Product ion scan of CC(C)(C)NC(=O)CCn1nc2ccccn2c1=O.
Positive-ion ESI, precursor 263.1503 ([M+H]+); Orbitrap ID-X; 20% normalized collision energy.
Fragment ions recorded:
m/z       I         label
=============================
57.0699   3         C4H9+
136.0507  13        C6H6N3O+
189.0773  6         C9H9N4O+
190.0612  100       C9H8N3O2+
207.0879  37        C9H11N4O2+
263.1505  19        C13H19N4O2+
